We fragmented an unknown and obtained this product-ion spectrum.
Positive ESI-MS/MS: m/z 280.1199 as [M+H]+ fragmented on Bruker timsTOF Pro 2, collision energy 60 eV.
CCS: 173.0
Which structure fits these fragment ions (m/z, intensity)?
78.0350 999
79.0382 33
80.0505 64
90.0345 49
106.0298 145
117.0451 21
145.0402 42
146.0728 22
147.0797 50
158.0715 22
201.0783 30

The [M+H]+ assignment implies a neutral mass of 280.1199 - 1.0073 = 279.1126 Da.
Of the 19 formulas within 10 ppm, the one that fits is C15H13N5O (+2.2 ppm, RDBE 12).
Sub-formulas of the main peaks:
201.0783 C10H9N4O+, loss of C5H5N
106.0298 C6H4NO+, loss of C9H10N4
90.0345 C6H4N+, loss of C9H10N4O
80.0505 C5H6N+, loss of C10H8N4O
78.0350 C5H4N+, loss of C10H10N4O
Fragment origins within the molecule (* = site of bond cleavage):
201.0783 *C(=O)Nc1cccc(-c2ncn(C)n2)c1
106.0298 *C(=O)c1cccnc1
90.0345 *Nc1cccc(*)c1
80.0505 *c1cccnc1
Final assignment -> N-[3-(1-methyl-1H-1,2,4-triazol-3-yl)phenyl]pyridine-3-carboxamide, C15H13N5O, Cn1cnc(-c2cccc(NC(=O)c3cccnc3)c2)n1
